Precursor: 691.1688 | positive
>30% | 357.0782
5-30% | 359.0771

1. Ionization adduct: [2M+Na]+
2. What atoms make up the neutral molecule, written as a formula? C18H14N4OS
3. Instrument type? Bruker timsTOF Pro 2
4. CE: 20/40/60 eV combined
5. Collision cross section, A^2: 259.8
